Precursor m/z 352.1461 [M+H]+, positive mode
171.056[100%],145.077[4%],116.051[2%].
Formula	C20H18FN3O2
Smiles	O=C(Nc1ccc(OC2CCC2)c(F)c1)c1cnn(-c2ccccc2)c1
Instrument	Bruker timsTOF Pro 2
Collision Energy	40 eV
Ccs	194.2
